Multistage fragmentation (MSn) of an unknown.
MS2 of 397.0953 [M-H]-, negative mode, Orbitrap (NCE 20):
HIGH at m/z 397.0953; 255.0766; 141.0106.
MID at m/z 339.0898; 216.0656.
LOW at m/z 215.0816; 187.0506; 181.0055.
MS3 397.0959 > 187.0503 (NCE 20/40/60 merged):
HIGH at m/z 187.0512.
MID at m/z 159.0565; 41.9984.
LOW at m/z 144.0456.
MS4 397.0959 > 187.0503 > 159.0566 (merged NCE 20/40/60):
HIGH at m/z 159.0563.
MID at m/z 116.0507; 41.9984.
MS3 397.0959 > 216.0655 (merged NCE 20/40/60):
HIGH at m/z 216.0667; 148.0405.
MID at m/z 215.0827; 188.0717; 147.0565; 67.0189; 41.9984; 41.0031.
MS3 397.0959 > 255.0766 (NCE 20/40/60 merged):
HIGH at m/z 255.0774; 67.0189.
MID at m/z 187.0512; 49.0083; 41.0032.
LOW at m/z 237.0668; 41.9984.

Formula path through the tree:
C21H18ClN2O4- -(C11H11ClO2)-> C10H7N2O2- -(CO)-> C9H7N2O-
C21H18ClN2O4- -(C7H7ClO)-> C14H11N2O3-
Top-ranked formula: C21H19ClN2O4. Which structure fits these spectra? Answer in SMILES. Cc1ccc(NC(=O)c2ccco2)cc1NC(=O)COc1ccc(Cl)cc1C.
